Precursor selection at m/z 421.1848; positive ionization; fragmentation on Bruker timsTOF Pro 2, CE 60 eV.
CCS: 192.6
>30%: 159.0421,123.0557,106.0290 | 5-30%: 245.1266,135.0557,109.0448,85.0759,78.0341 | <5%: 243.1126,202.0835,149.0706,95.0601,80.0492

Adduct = [M+H]+
Neutral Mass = 420.1773
Precursor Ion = C21H24F3N4O2+
Fragments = 245.1266 C12H16F3N2+, 159.0421 C8H6F3+, 135.0557 C7H7N2O+, 123.0557 C6H7N2O+, 109.0448 C7H6F+, 106.0290 C6H4NO+, 85.0759 C4H9N2+, 78.0341 C5H4N+
Formula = C21H23F3N4O2
Rdbe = 11
Groups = amide; tertiary amine; benzene ring; pyridine; piperazine; trifluoromethyl
Smiles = O=C(NCCC(=O)N1CCN(Cc2cccc(C(F)(F)F)c2)CC1)c1ccncc1
Name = N-[3-oxo-3-(4-{[3-(trifluoromethyl)phenyl]methyl}piperazin-1-yl)propyl]pyridine-4-carboxamide
